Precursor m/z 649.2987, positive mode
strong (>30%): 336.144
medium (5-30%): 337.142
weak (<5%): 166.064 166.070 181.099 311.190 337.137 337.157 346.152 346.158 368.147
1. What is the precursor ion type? [2M+Na]+
2. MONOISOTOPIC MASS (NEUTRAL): 313.1539
3. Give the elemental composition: C16H19N5O2
4. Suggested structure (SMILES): COc1ccc(-c2nnc(CNCCn3cc(C)cn3)o2)cc1
5. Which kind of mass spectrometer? Bruker timsTOF Pro 2
6. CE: 20 eV
7. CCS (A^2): 255.2
